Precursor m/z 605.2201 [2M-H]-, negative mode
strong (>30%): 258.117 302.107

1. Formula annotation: C13H21NO5S
2. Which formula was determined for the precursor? C26H41N2O10S2-
3. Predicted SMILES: C1CC2N(S(=O)(=O)C3(COC)CC3)CCC2(C(=O)O)C1
4. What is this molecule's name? rac-(3aR,6aS)-1-{[1-(methoxymethyl)cyclopropyl]sulfonyl}-octahydrocyclopenta[b]pyrrole-3a-carboxylic acid
5. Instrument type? Bruker timsTOF Pro 2
6. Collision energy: 40 eV
7. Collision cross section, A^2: 233.8
